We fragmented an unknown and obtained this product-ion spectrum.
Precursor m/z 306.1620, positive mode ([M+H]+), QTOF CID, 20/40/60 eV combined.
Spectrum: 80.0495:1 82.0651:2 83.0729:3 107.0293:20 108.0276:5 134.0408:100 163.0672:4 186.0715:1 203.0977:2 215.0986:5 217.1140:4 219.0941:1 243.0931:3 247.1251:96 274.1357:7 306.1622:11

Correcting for [M+H]+, the parent compound comes out at 306.1620 - 1.0073 = 305.1547 Da.
Q: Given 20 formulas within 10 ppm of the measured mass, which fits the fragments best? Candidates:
C7H22F2N7O2P +2.2 ppm, 88%
C16H20FN3O2 +2.5 ppm, 97%
C9H17F2N9O +7.6 ppm, 57%
Best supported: C16H20FN3O2, mass error +2.5 ppm, RDBE 8.
Taking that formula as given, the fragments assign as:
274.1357 C15H17FN3O+, loss of methanol (CH4O)
247.1251 C14H16FN2O+, loss of C2H5NO
215.0986 C13H12FN2+, loss of C3H9NO2
134.0408 C8H5FN+, loss of C8H16N2O2
107.0293 C7H4F+, loss of C9H17N3O2
Fragment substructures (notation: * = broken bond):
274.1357 *CC1(C(=O)NC)CCCN1Cc1ccc(C#N)c(F)c1
247.1251 *C1(COC)CCCN1Cc1ccc(C#N)c(F)c1
215.0986 *CC1(*)CCCN1Cc1ccc(C#N)c(F)c1
134.0408 *Cc1ccc(C#N)c(F)c1
Compound: C(OC)C1(C(=O)NC)CCCN1Cc1ccc(C#N)c(F)c1; Formula: C16H20FN3O2
